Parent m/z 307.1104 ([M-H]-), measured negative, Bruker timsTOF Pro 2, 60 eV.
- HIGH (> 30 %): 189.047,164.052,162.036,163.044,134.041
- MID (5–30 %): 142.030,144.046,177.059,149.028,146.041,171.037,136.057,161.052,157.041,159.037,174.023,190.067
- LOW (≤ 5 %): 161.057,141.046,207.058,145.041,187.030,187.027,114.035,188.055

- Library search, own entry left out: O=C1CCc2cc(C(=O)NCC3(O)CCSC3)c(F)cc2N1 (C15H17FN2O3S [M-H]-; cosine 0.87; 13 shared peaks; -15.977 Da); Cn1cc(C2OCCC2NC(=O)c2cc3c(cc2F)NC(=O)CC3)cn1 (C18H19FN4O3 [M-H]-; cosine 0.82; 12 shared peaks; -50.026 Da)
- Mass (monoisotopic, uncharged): 308.1172
- Candidate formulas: C15H23ClF2S (-0.1 ppm), C15H17FN2O4 (+1.4 ppm), C9H21N6O2PS (-2.5 ppm), C10H17F5N2O3 (+5.7 ppm), C6H16F4N8S (+7.1 ppm); 43 CHNOPSFCl formulas within 10 ppm
- Empirical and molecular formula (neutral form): C15H17FN2O4
- Identify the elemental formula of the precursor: C15H16FN2O4-
- Annotate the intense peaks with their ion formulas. 189.047 C10H6FN2O-; 164.052 C9H7FNO-; 162.036 C9H5FNO-
- Which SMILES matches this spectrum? O=C1CCc2cc(C(=O)NC3(CO)CCOC3)c(F)cc2N1
